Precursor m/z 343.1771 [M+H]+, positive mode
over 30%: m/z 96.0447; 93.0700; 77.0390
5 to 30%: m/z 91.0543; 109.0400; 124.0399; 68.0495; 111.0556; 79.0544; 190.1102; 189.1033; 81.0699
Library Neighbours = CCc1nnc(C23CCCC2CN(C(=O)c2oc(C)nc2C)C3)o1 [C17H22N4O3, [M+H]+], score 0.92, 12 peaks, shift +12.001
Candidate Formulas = C18H22N4O3 (+1.8 ppm), C12H27ClN4O5 (+8.3 ppm), C14H18N10O (+9.7 ppm); 48 CHNOPSFCl formulas within 10 ppm
Formula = C18H22N4O3
Smiles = Cc1nc(C)c(C(=O)N2CC3CCCC3(c3nnc(C4CC4)o3)C2)o1
Instrument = Bruker timsTOF Pro 2
Collision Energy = 60 eV
Ccs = 183.4
